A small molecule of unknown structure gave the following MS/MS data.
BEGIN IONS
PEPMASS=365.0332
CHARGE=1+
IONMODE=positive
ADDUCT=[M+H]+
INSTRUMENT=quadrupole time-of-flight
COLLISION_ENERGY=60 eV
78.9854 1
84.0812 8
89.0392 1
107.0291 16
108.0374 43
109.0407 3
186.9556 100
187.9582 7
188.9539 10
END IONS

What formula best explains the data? C13H18BrFN2O2S. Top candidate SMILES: CS(=O)(=O)N1CCC(NCc2ccc(F)cc2Br)CC1.
